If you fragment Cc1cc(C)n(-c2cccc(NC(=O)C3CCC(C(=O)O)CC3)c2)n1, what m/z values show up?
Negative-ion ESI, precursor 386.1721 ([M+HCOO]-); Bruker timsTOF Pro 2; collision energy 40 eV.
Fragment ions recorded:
strong (>30%): 186.1045 [C11H12N3-] 322.1568 [C19H20N3O2-] 153.0565 [C8H9O3-]
medium (5-30%): 296.1776 [C18H22N3O-] 340.1680 [C19H22N3O3-]
weak (<5%): 109.0661 [C7H9O-] 297.1767
